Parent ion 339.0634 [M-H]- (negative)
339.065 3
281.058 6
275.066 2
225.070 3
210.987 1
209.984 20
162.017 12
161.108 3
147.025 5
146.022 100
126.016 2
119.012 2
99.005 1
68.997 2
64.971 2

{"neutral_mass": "340.0705", "candidate_formulas": "C12H15F3N2O4S (+0.6 ppm), C13H8F4N6O (+3.2 ppm), C12H21ClN2O3S2 (+7.2 ppm); 114 CHNOPSFCl formulas within 10 ppm", "formula": "C12H15F3N2O4S", "precursor_ion": "C12H14F3N2O4S-", "fragments": "281.058 C10H12F3N2O2S-; 209.984 C6H3F3NO2S-; 146.022 C6H3F3N-", "smiles": "O=S(=O)(c1cnccc1C(F)(F)F)N(CC(=O)O)C(C)CC", "instrument": "Bruker timsTOF Pro 2", "collision_energy": "20/40/60 eV combined", "ccs": "165.3"}
